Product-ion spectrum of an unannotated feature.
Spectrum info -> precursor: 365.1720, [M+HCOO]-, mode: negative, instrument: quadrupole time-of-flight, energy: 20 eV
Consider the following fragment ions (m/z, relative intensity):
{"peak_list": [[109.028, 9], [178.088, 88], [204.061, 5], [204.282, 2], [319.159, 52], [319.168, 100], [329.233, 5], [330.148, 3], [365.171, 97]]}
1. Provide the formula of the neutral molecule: C17H24N2O4
2. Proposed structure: CCOC1CC(NC(=O)NCCC2COc3ccccc3O2)C1
